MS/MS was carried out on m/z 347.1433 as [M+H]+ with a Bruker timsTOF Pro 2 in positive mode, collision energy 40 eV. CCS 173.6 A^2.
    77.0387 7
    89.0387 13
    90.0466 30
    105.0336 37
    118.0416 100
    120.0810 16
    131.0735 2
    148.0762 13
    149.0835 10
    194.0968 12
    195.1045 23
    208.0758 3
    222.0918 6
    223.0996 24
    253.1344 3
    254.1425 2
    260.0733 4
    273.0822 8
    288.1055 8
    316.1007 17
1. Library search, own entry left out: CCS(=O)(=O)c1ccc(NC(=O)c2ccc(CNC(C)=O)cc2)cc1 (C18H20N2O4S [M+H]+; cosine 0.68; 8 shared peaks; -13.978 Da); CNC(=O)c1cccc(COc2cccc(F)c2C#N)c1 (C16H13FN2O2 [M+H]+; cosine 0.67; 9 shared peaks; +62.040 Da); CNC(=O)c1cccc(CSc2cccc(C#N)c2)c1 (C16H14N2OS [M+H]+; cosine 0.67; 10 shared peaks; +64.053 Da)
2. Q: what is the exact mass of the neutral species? 346.1351
3. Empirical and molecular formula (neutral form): C18H22N2O3S
4. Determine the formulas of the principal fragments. 118.0416 C8H6O+; 105.0336 C7H5O+; 90.0466 C7H6+
5. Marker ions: 105.0336 = benzoyl
6. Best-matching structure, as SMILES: c1(CN(C)c2ccc(S(=O)(=O)CC)cc2)ccc(C(=O)NC)cc1
